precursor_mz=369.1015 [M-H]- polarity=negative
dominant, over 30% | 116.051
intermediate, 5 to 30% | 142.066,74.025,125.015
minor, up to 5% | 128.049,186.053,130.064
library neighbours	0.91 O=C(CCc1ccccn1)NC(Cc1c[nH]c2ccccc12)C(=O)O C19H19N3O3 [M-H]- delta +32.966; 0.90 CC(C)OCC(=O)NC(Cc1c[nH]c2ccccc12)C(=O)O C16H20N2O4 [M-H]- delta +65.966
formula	C20H19ClN2O3
diagnostic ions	74.025 = glycinate
groups	carboxylic acid; amide; benzene ring; indole; aryl chloride
smiles	O=C(CCc1ccccc1Cl)NC(Cc1c[nH]c2ccccc12)C(=O)O
instrument	Bruker timsTOF Pro 2
collision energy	60 eV
ccs	187.7
